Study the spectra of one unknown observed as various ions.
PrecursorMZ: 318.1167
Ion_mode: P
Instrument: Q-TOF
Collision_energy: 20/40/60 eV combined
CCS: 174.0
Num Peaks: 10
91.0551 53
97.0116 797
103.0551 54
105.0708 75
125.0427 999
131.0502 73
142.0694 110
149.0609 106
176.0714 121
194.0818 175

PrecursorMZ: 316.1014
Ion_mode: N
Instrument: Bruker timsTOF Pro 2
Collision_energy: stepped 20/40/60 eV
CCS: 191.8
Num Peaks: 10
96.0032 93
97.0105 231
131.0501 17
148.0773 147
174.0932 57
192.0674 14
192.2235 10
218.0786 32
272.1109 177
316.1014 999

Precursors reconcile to 317.1094 from 318.1167 as [M+H]+, 317.1087 from 316.1014 as [M-H]-.
FORMULA: C17H19NO3S
FRAGMENTS: from the [M+H]+ precursor, 194.0818 C10H12NO3+, 176.0714 C10H10NO2+, 142.0694 C7H12NS+, 125.0427 C7H9S+, 97.0116 C5H5S+
SMILES: CC(Cc1cccs1)NC(=O)CCc1ccc(C(=O)O)cc1
